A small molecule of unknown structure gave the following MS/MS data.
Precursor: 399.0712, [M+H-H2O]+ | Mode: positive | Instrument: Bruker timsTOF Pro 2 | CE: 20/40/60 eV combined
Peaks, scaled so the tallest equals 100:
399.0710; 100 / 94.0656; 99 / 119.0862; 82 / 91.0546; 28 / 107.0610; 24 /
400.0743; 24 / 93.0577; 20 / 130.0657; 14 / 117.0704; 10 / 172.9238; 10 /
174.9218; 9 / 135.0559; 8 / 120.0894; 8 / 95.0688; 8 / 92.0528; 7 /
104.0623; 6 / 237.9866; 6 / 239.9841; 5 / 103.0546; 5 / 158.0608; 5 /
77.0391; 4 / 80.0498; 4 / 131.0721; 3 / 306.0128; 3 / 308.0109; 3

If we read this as [M+H-H2O]+, the neutral should be 399.0712 + 17.0033 = 416.0745 Da.
The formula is C20H21BrN2O3 (+2.2 ppm, RDBE 11).
Can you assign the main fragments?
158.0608 C10H8NO+, loss of C10H12BrNO
135.0559 C7H7N2O+, loss of C13H13BrO
130.0657 C9H8N+, loss of C11H12BrNO2
107.0610 C6H7N2+, loss of C14H13BrO2
94.0656 C6H8N+, loss of C14H12BrNO2
93.0577 C6H7N+, loss of C14H13BrNO2
77.0391 C6H5+, loss of C14H15BrN2O2; phenyl
Substructures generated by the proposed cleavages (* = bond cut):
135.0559 *NC(=O)c1cccc(N*)c1
93.0577 *Nc1cccc(*)c1
Structure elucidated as c1ccc(Br)cc1C(=O)Nc1cccc(C(=O)NC2CCC(O)CC2)c1; its formula is C20H21BrN2O3.
